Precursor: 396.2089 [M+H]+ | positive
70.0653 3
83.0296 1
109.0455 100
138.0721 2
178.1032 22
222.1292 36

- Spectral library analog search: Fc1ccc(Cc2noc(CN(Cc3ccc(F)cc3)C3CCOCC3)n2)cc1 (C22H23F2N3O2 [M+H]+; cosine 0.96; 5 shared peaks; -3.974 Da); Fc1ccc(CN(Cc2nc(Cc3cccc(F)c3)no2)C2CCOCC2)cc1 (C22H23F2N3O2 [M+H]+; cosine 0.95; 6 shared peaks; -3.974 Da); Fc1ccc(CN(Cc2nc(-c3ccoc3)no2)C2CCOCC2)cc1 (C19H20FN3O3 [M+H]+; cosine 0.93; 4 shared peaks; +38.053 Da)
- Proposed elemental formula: C23H26FN3O2
- Which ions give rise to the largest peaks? 222.1292 C13H17FNO+; 178.1032 C11H13FN+; 109.0455 C7H6F+
- Anything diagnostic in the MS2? 109.0455 = fluorobenzyl
- Give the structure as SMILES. Cc1ccccc1Cc1noc(CN(Cc2ccc(F)cc2)C2CCOCC2)n1
- Instrument: Bruker timsTOF Pro 2
- CE: 40 eV
- CCS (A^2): 191.9
